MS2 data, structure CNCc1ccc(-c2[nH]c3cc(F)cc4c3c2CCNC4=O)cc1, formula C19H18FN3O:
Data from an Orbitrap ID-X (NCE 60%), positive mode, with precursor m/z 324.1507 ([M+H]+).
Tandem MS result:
Dominant	236.0874 [C16H11FN+]
Intermediate	235.0797 [C16H10FN+]	264.0825 [C17H11FNO+]
Minor	221.0640 [C15H8FN+]	222.0718 [C15H9FN+]	240.0823	248.0874 [C17H11FN+]	268.0776	293.1091 [C18H14FN2O+]
